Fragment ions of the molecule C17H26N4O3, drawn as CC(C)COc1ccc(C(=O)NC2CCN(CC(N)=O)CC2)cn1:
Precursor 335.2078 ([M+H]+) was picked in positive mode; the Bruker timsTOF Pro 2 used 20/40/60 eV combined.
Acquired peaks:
INTENSE	122.025 [C6H4NO2+]; 335.208 [C17H27N4O3+]
MODERATE	178.087 [C10H12NO2+]; 94.029 [C5H4NO+]; 279.145 [C13H19N4O3+]; 290.186 [C16H24N3O2+]; 141.103 [C7H13N2O+]; 96.081 [C6H10N+]
FAINT	191.082 [C10H11N2O2+]; 247.144 [C14H19N2O2+]; 234.124 [C12H16N3O2+]; 84.081 [C5H10N+]; 137.043; 66.035 [C4H4N+]
Ion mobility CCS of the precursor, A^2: 192.6
